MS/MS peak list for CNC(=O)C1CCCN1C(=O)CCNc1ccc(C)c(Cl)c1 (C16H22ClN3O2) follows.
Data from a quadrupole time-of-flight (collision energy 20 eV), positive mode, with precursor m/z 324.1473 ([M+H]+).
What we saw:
70.066:9 112.077:43 129.103:36 140.072:100 154.043:22 171.114:25 183.113:3 324.148:21
Ion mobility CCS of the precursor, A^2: 177.2
